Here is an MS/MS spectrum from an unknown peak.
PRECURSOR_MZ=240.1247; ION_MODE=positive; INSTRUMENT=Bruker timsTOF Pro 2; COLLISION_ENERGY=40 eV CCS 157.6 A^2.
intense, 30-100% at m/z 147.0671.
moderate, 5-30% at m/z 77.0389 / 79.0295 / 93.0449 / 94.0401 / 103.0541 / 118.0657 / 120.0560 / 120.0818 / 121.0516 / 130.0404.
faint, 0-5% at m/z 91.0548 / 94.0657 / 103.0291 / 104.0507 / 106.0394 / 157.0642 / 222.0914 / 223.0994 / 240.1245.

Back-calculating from [M+H]+, 240.1247 - 1.0073 yields a neutral mass of 239.1174 Da.
Within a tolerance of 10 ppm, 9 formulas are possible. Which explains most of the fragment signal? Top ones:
C13H13N5 +1.4 ppm, 100%
C9H18FNO5 +2.2 ppm, 41%
C10H14FN5O -3.4 ppm, 96%
C12H18ClN3 -6.3 ppm, 55%
C12H17NO4 +7.0 ppm, 66%
Taking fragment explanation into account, C13H13N5 ranks highest (+1.4 ppm; RDBE 10).
Product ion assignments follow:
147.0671 C7H7N4+, loss of C6H7N
120.0818 C8H10N+, loss of C5H4N4
120.0560 C6H6N3+, loss of C7H8N2
93.0449 C5H5N2+, loss of C8H9N3
79.0295 C4H3N2+, loss of C9H11N3
Pieces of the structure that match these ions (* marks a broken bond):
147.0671 *CCNc1nccnc1C#N
120.0818 *CCNc1ccccc1
120.0560 *CCNc1nccnc1*
79.0295 *c1nccnc1*
Solution: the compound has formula C13H13N5 and SMILES N#Cc1nccnc1NCCNc1ccccc1.
